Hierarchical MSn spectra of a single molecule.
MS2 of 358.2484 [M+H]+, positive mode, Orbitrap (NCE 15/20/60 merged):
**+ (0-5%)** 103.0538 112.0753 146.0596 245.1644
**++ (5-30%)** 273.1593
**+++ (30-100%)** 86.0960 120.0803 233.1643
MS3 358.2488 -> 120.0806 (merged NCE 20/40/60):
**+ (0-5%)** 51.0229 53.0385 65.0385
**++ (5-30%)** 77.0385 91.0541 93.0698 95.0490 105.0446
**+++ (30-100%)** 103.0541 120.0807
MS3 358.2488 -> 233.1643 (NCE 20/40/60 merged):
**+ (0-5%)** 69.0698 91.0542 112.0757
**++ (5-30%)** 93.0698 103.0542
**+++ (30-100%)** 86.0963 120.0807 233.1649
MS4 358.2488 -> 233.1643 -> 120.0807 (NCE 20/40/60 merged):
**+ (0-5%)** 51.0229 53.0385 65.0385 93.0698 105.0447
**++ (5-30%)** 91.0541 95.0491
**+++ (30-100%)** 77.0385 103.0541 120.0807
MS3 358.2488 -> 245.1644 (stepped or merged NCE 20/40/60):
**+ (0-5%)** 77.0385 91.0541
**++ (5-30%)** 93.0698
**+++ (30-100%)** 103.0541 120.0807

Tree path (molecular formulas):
C21H32N3O2+ -(C13H22N2O2)-> C8H10N+
C21H32N3O2+ -(C7H11NO)-> C14H21N2O+ -(C6H11NO)-> C8H10N+
C21H32N3O2+ -(C6H11NO)-> C15H21N2O+
Formula: C21H31N3O2
Smiles: c1cccc(CC(NC(=O)NC2CCCCC2)C(=O)N2CCCCC2)c1
